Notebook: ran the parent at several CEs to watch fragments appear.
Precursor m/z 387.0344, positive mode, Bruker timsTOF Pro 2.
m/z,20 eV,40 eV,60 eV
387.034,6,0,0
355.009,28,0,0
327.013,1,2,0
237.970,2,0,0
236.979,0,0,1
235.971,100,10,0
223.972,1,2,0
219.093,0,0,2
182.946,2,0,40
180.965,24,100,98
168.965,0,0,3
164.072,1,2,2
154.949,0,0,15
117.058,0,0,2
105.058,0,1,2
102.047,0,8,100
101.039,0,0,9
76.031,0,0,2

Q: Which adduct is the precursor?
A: [M+H]+
Q: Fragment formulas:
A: 355.009 C17H12BrN2O2+; 235.971 C10H7BrNO+; 154.949 C6H4Br+
Q: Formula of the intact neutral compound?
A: C18H15BrN2O3
Q: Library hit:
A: methyl 3-({[5-(2-bromophenyl)-1,3-oxazol-2-yl]methyl}amino)benzoate
Q: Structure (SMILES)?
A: COC(=O)c1cccc(NCc2ncc(-c3ccccc3Br)o2)c1
